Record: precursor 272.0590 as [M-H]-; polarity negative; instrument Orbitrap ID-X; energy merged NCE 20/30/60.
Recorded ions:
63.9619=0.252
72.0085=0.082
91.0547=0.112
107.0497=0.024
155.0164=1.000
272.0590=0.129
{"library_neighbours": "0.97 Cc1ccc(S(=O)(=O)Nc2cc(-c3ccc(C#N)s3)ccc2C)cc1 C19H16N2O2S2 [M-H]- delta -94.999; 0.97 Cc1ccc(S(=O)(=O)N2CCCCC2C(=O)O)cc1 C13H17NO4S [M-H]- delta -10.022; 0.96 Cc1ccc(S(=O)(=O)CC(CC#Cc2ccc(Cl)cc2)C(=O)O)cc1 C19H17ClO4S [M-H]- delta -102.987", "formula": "C11H15NO5S", "smiles": "C(=O)(O)C(NS(=O)(=O)c1ccc(C)cc1)C(C)O"}
